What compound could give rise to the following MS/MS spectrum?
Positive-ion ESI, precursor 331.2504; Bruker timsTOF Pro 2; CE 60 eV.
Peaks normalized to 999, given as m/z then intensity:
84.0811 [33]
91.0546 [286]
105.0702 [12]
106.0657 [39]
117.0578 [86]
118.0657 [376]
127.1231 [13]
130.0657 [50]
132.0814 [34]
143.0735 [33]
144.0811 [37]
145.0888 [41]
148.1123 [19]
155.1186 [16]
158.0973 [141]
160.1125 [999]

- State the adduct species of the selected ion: [M+H]+
- Exact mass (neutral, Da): 330.2420
- Calculated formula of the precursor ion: C19H31N4O+
- What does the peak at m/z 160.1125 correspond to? C11H14N+
- Are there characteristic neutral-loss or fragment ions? 91.0546 = benzyl/tropylium; 84.0811 = tetrahydropyridinium (piperidine type)
- Which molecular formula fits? C19H30N4O
- Compound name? 3-(dimethylamino)-N-{[2-(pyrrolidin-1-yl)phenyl]methyl}piperidine-1-carboxamide
- Tentative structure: CN(C)C1CCCN(C(=O)NCc2ccccc2N2CCCC2)C1
